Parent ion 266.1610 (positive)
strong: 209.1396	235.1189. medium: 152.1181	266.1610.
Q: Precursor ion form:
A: [M+H]+
Q: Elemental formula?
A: C12H19N5O2
Q: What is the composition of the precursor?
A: C12H20N5O2+
Q: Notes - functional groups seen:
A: amide, urea, piperidine, imidazole
Q: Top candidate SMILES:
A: C(=O)(CNC(=O)NC)N1CCC(c2cnc[nH]2)CC1
Q: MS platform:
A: Orbitrap ID-X
Q: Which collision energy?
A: NCE 15
